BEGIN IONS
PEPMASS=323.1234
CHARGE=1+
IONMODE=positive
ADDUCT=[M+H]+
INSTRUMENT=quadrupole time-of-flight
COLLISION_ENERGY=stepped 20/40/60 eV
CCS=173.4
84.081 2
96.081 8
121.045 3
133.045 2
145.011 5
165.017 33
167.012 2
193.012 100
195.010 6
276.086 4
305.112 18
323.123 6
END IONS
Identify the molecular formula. C16H19FN2O2S
What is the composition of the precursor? C16H20FN2O2S+
Annotated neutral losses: H2O (water) to 305.112
Canonical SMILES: Cc1c(C(=O)N2CCC(O)(CN)CC2)sc2cc(F)ccc12
